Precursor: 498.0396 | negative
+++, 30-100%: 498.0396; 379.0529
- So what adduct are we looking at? [M-H]-
- Candidate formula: C18H21N5O4S4
- How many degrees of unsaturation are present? 11
- Can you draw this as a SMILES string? CCSc1nnc(NC(=O)C2CCN(S(=O)(=O)c3ccc4c(c3)sc(=O)n4C)CC2)s1
- Instrument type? Orbitrap ID-X
- Which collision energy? NCE 20%
